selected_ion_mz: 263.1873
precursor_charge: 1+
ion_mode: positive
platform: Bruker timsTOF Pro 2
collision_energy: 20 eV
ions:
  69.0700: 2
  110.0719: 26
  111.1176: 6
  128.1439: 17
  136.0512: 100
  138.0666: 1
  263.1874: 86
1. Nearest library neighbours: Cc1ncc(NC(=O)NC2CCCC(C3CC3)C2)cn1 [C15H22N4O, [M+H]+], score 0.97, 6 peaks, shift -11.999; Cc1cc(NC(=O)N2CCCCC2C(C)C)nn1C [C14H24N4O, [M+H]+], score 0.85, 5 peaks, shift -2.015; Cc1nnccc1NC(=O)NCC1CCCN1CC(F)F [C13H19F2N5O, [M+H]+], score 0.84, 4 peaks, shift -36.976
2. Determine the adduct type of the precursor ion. [M+H]+
3. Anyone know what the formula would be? C14H22N4O
4. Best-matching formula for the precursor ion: C14H23N4O+
5. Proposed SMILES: Cc1ncc(NC(=O)NCC2CCCCCC2)cn1
6. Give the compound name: 1-(cycloheptylmethyl)-3-(2-methylpyrimidin-5-yl)urea
